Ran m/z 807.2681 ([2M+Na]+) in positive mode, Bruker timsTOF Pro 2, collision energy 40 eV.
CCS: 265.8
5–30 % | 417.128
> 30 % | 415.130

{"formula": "C19H24N2O5S"}
